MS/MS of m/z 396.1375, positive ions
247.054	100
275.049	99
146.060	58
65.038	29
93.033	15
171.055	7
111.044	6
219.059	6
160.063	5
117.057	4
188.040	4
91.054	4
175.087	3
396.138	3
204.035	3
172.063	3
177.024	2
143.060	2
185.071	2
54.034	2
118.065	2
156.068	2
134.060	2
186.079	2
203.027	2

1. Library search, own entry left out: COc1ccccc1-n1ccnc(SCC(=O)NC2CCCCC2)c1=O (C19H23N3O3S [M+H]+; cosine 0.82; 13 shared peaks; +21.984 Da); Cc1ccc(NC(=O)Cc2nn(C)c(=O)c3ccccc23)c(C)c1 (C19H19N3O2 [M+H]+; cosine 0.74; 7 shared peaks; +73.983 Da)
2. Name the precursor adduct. [M+H]+
3. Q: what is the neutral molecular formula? C21H21N3O3S
4. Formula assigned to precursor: C21H22N3O3S+
5. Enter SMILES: COc1ccccc1-n1ccnc(SCC(=O)Nc2cc(C)ccc2C)c1=O
6. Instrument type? Orbitrap ID-X, MSn scans merged into one pseudo-MS2
7. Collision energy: stepped or merged NCE 15/20/40/60
